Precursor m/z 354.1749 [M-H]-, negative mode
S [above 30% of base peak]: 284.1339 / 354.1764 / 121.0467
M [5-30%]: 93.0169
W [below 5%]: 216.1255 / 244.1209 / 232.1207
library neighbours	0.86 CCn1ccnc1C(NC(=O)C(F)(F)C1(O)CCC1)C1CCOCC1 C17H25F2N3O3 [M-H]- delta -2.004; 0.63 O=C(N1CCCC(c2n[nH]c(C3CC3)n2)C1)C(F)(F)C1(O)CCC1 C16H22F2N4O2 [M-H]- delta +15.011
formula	C16H23F2N5O2
fragments	284.1339 C12H16F2N5O-, 121.0467 C5H7F2O-, 93.0169 C3H3F2O-
smiles	C(=O)(N1CC2(CN(C)CC2c2nnc(C)[nH]2)C1)C(F)(F)C1(O)CCC1
instrument	Bruker timsTOF Pro 2
collision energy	20 eV
ccs	177.5
